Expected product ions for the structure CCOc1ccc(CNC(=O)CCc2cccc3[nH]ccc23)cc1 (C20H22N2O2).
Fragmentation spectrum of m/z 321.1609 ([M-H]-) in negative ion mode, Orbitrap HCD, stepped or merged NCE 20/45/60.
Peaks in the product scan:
ion at 41.9980, 4
ion at 120.0448, 35
ion at 129.0577, 12
ion at 142.0654, 37
ion at 162.0552, 5
ion at 187.0868, 31
ion at 215.1184, 4
ion at 321.1616, 100
